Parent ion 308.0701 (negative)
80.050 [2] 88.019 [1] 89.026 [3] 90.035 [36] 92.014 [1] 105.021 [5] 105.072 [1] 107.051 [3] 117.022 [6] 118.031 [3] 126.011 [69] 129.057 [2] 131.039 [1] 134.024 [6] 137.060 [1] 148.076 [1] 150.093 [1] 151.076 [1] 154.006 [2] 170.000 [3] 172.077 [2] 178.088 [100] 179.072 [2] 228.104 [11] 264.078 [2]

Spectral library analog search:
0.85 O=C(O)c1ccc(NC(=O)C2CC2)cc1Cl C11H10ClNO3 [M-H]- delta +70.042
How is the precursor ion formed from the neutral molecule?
[M-H]-
Theoretical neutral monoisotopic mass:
309.0768
Candidate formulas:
C15H16ClNO4 (+1.9 ppm), C10H17Cl2N5O2 (+4.7 ppm), C21H11NO2 (-5.2 ppm), C10H14ClF2N5O2 (-9.8 ppm); 56 CHNOPSFCl formulas within 10 ppm
Which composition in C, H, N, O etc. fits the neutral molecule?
C15H16ClNO4
Connectivity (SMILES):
O=C(O)c1ccc(NC(=O)C23CCCC2OCC3)cc1Cl
Compound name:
rac-4-[(3aR,6aS)-hexahydro-2H-cyclopenta[b]furan-3a-amido]-2-chlorobenzoic acid
Instrument:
Bruker timsTOF Pro 2
Which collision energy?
60 eV
CCS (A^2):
170.9
